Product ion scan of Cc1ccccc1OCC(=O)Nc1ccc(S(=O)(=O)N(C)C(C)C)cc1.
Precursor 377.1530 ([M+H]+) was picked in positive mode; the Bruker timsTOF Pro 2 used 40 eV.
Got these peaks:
91.0554|53 (C7H7+);104.0504|39 (C7H6N+);106.0660|24 (C7H8N+);107.0501|44 (C7H7O+);121.0659|88 (C8H9O+);132.0451|49 (C8H6NO+);133.0528|100 (C8H7NO+);212.1080|33 (C14H14NO+)
CCS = 197.4
